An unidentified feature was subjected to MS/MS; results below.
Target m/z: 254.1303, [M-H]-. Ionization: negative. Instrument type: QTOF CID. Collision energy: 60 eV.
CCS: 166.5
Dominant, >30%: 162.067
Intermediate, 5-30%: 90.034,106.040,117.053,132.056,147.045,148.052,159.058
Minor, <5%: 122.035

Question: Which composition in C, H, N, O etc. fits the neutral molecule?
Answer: C15H17N3O
Question: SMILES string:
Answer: Cc1ccc(C(=O)Nc2[nH]nc(C3CC3)c2C)cc1
Question: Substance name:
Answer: N-(3-cyclopropyl-4-methyl-1H-pyrazol-5-yl)-4-methylbenzamide
